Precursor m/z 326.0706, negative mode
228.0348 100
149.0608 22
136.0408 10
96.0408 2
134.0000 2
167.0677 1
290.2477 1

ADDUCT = [M-H]-
NEUTRAL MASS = 327.0777
FORMULA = C14H17NO6S
FRAGMENTS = 228.0348 C9H10NO4S-; 149.0608 C9H9O2-
SMILES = O=C(O)C1CC(NS(=O)(=O)c2ccc3c(c2)OCCCO3)C1
INSTRUMENT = Bruker timsTOF Pro 2
COLLISION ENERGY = 40 eV
CCS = 176.5
